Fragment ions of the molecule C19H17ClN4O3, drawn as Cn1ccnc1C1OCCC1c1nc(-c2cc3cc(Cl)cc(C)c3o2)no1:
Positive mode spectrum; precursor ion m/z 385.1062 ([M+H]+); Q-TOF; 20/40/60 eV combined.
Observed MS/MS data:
      m/e         I assignment
=============================
 109.0405      0.11  C5H5N2O+
 111.0560      0.18  C5H7N2O+
 133.0768      0.15   C8H9N2+
 149.0715      0.07  C8H9N2O+
 161.0719      0.10
 179.0825      1.00
 205.0172      0.13 C10H6ClN2O+
 385.1066      0.69 C19H18ClN4O3+
